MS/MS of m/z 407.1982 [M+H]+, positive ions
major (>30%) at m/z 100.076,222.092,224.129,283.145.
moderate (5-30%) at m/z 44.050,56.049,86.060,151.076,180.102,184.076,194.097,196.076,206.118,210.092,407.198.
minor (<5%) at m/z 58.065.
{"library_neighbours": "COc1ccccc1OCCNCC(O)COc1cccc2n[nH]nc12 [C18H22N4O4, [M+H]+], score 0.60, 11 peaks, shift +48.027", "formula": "C24H26N2O4", "precursor_ion": "C24H27N2O4+", "name": "carvedilol", "smiles": "COc1ccccc1OCCNCC(O)COc1cccc2[nH]c3ccccc3c12", "instrument": "Orbitrap ID-X", "collision_energy": "30% (normalized)"}
